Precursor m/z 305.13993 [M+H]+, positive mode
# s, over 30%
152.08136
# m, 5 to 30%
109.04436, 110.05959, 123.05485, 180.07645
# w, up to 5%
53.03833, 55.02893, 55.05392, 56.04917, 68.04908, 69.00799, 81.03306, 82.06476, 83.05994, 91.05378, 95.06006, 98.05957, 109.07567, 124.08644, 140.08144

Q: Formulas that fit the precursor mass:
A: C12H23F3O3S (+2.1 ppm), C10H20N6O3S (+2.9 ppm), C15H17FN4O2 (-3.0 ppm), C8H22F2N6S2 (+3.7 ppm), C9H22ClFN4O4 (+4.2 ppm); 17 CHNOPSFCl formulas within 5 ppm
Q: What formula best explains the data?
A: C15H17FN4O2
Q: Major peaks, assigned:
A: 180.07645 C8H10N3O2+; 152.08136 C7H10N3O+; 123.05485 C6H7N2O+; 109.04436 C7H6F+
Q: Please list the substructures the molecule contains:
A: amide; benzene ring; pyrimidine; aryl fluoride
Q: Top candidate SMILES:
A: Cc1nc(N)n(CC(=O)NCc2ccc(F)cc2)c(=O)c1C
Q: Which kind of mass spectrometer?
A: Orbitrap ID-X
Q: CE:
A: 60% (normalized)
